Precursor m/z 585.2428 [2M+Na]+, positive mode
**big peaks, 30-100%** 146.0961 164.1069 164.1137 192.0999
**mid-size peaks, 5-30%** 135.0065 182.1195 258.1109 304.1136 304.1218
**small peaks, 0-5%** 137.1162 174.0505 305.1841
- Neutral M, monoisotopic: 281.1263
- Molecular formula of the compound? C14H19NO5
- Can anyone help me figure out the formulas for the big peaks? 258.1109 C13H17NNaO3+, 192.0999 C9H15NNaO2+, 182.1195 C10H16NO2+, 164.1069 C10H14NO+, 146.0961 C10H12N+, 137.1162 C7H16NNa+, 135.0065 C7H3O3+
- Tentative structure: CCOC1CC(NC(=O)c2ccco2)(C(=O)O)C1(C)C
- Which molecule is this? 3-ethoxy-1-(furan-2-amido)-2,2-dimethylcyclobutane-1-carboxylic acid
- Which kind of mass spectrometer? Bruker timsTOF Pro 2
- Which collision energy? 60 eV
- Collision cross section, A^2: 242.8
